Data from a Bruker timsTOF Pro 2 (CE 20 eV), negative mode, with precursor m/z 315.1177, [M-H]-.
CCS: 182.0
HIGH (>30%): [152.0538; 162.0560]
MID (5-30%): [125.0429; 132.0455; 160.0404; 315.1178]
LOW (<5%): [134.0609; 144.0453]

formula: C17H20N2O2S
groups: amide; alcohol; benzene ring; thiazole
smiles: O=C(NCc1cccc(CO)c1)c1scnc1C1CCCC1
